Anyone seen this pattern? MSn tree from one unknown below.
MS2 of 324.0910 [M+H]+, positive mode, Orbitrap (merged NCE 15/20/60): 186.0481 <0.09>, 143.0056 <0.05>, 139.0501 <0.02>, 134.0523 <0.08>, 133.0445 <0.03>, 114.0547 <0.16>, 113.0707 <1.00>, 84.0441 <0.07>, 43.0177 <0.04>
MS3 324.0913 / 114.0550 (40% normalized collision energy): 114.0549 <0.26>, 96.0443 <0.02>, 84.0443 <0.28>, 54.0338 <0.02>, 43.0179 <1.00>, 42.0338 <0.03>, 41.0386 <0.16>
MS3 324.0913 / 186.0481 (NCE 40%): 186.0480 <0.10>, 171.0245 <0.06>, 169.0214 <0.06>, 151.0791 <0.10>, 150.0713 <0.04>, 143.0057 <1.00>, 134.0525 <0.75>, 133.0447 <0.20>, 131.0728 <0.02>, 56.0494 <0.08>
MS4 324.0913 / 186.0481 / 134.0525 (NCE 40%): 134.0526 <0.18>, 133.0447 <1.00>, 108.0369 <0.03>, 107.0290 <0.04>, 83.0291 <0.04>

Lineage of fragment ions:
C15H16ClFN3O2+, minus C6H6N2O2 gives C9H10ClFN+, minus ClH3N gives C9H7F+
Q: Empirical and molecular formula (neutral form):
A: C15H15ClFN3O2
Q: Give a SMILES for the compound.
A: Cc1cc(CNC(=O)NC2CC2c2ccc(Cl)c(F)c2)no1
